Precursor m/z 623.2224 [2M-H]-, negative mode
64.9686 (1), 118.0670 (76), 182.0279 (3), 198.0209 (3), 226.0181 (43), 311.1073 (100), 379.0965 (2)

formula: C14H20N2O4S
precursor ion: C28H39N4O8S2-
smiles: CC1CCCN1S(=O)(=O)NC(Cc1ccccc1)C(=O)O
instrument: Bruker timsTOF Pro 2
collision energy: stepped 20/40/60 eV
ccs: 235.7
